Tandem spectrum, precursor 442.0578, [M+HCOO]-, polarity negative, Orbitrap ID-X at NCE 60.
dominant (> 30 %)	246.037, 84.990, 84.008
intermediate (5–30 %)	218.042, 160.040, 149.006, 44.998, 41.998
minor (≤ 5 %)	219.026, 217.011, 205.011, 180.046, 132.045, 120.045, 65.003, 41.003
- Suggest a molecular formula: C18H14F3NO4S
- Functional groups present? amide; alcohol; benzene ring; furan; thiophene; trifluoromethyl
- Which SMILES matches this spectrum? O=C(NCC(O)c1ccc(-c2cccs2)o1)c1ccc(OC(F)(F)F)cc1
